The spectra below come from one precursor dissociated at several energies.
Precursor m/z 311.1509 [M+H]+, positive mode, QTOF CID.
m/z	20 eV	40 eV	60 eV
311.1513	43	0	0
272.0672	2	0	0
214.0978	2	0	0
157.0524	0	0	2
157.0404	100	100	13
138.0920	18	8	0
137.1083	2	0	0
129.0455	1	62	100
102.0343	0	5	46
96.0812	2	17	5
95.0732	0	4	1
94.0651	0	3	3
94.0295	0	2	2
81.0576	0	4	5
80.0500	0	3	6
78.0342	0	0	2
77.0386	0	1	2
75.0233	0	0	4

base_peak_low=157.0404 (C9H5N2O+); base_peak_high=129.0455 (C8H5N2+)
What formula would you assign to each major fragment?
157.0404 C9H5N2O+; 138.0920 C8H12NO+; 129.0455 C8H5N2+; 102.0343 C7H4N+; 96.0812 C6H10N+
Formula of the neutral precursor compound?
C17H18N4O2
SMILES:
Cc1noc(C)c1C(C)CNC(=O)c1ccc2nccnc2c1
Assigned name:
N-[2-(3,5-dimethyl-1,2-oxazol-4-yl)propyl]quinoxaline-6-carboxamide
